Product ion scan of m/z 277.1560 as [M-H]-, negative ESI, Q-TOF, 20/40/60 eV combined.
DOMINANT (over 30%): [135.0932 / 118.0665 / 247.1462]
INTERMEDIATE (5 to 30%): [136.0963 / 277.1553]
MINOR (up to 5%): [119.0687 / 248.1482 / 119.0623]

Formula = C15H22N2O3
Smiles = CC(N)c1ccc(NC(=O)C2(CO)CCOCC2)cc1
